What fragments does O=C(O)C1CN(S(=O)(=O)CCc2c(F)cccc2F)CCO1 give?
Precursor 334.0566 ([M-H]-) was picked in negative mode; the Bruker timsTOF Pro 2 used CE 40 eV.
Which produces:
Peak m/z, Relative
156.0326, 0.12
150.0232, 0.25
130.0507, 1.00
105.9961, 0.19
75.9855, 0.36
64.9696, 0.02
63.9612, 0.03
CCS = 182.3
